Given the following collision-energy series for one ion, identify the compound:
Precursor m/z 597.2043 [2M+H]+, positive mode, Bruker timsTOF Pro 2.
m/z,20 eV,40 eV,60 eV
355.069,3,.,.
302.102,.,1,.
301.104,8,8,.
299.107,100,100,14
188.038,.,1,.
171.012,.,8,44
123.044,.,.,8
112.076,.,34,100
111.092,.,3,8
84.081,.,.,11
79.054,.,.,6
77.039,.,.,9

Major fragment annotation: 171.012 C7H7O3S+, 112.076 C6H10NO+, 84.081 C5H10N+. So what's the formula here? C13H18N2O4S. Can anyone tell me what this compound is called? 2-methoxy-N-(1-methyl-2-oxopiperidin-4-yl)benzene-1-sulfonamide. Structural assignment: COc1ccccc1S(=O)(=O)NC1CCN(C)C(=O)C1.
